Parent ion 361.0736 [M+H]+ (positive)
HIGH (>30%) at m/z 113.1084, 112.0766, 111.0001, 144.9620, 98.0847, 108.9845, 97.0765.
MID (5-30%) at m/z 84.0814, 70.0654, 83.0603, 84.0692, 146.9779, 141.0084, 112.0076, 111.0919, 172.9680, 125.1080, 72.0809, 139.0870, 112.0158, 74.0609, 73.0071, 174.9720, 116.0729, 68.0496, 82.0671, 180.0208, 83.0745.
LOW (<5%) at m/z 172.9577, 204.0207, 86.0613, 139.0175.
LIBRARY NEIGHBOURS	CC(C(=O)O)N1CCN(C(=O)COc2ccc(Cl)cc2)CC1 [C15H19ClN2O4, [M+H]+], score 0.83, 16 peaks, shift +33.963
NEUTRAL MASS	360.0644
CANDIDATE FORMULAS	C9H15F6N2O4P (-2.9 ppm), C15H18Cl2N2O4 (+5.4 ppm), C11H16ClF3N4O2S (+8.0 ppm); 144 CHNOPSFCl formulas within 10 ppm
FORMULA	C15H18Cl2N2O4
FRAGMENTS	144.9620 C6H3Cl2+, 113.1084 C6H13N2+, 112.0766 C6H10NO+, 111.0001 C6H4Cl+, 98.0847 C5H10N2+
SMILES	CC(C(=O)O)N1CCN(C(=O)COc2ccc(Cl)cc2Cl)CC1
INSTRUMENT	Bruker timsTOF Pro 2
COLLISION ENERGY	60 eV
CCS	180.6
